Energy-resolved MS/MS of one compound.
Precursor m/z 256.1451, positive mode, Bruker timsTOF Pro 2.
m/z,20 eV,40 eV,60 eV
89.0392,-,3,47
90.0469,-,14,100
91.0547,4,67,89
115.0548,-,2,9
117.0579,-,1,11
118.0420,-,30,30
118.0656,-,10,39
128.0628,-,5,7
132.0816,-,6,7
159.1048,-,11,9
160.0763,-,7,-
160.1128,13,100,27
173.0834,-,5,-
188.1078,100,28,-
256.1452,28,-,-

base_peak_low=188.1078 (C12H14NO+); base_peak_high=90.0469 (C7H6+)
1. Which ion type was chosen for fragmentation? [M+H]+
2. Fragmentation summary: 188.1078 C12H14NO+; 160.1128 C11H14N+; 159.1048 C11H13N+; 118.0656 C8H8N+; 117.0579 C8H7N+; 91.0547 C7H7+; 90.0469 C7H6+; 89.0392 C7H5+
3. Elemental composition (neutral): C15H17N3O
4. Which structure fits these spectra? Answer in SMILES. O=C(c1ccc(Cn2ccnc2)cc1)N1CCCC1
5. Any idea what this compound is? 1-{[4-(pyrrolidine-1-carbonyl)phenyl]methyl}-1H-imidazole
